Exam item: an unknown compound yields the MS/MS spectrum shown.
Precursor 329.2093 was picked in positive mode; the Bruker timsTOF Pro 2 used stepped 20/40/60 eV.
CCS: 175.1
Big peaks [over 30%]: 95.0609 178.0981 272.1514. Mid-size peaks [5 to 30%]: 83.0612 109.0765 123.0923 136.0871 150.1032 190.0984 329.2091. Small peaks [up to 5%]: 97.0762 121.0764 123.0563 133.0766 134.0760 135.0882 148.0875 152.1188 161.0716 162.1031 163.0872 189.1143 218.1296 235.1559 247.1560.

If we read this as [M+H]+, the neutral should be 329.2093 - 1.0073 = 328.2020 Da.
25 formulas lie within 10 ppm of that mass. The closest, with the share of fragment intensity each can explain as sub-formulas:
C14H25FN6O2 -0.8 ppm, 61%
C15H29N4O2P -2.4 ppm, 62%
C17H24N6O +2.6 ppm, 94%
Scoring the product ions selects C17H24N6O (mass error +2.6 ppm, RDBE 9).
Can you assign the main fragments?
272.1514 C14H18N5O+, loss of C3H7N
190.0984 C10H12N3O+, loss of C7H13N3
178.0981 C9H12N3O+, loss of C8H13N3
150.1032 C8H12N3+, loss of C9H13N3O
95.0609 C5H7N2+, loss of C12H18N4O
Parts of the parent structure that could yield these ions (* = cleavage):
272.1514 *C(=O)CCC(NCc1n[nH]cc1C)C(*)c1nccn1C
190.0984 *CC(=O)N(C1CC1)C(*)c1nccn1C
95.0609 *Cc1n[nH]cc1C
Assigned: (5R,6R)-1-cyclopropyl-6-(1-methyl-1H-imidazol-2-yl)-5-{[(4-methyl-1H-pyrazol-3-yl)methyl]amino}piperidin-2-one / C17H24N6O / Cc1c[nH]nc1CNC1CCC(=O)N(C2CC2)C1c1nccn1C
